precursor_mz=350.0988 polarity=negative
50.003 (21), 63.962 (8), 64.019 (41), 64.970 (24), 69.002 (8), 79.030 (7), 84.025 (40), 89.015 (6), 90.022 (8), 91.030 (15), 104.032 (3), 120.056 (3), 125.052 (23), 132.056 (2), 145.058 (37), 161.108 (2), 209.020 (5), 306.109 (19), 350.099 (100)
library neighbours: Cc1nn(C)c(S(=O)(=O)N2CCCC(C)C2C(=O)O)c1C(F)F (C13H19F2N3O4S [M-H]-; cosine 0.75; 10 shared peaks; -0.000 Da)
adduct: [M-H]-
candidate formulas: C9H18FN9OS2 (+0.3 ppm), C13H19F2N3O4S (-1.0 ppm), C8H20ClF2N7O2S (+1.4 ppm), C15H23ClFNO3S (-3.0 ppm), C14H15F2N7S (-4.8 ppm); 46 CHNOPSFCl formulas within 5 ppm
formula: C13H19F2N3O4S
smiles: Cc1nn(C)c(S(=O)(=O)N2CCCC(CC(=O)O)C2)c1C(F)F
name: 2-(1-{[4-(difluoromethyl)-1,3-dimethyl-1H-pyrazol-5-yl]sulfonyl}piperidin-3-yl)acetic acid
instrument: Orbitrap ID-X, MSn scans merged into one pseudo-MS2
collision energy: NCE 20/40/45/60 merged
